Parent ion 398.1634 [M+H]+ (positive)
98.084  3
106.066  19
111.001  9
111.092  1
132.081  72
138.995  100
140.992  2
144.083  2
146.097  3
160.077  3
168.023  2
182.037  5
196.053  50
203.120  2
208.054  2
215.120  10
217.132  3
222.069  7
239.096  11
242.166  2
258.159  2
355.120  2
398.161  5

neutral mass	397.1557
candidate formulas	C22H24ClN3O2 (+1.1 ppm), C14H25ClF5N3O2 (+1.5 ppm), C12H27F4N5OS2 (-8.0 ppm); 105 CHNOPSFCl formulas within 10 ppm
formula	C22H24ClN3O2
smiles	O=C1Nc2ccccc2CCC1N1CCCN(C(=O)c2ccc(Cl)cc2)CC1
instrument	Bruker timsTOF Pro 2
collision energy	40 eV
ccs	197.5
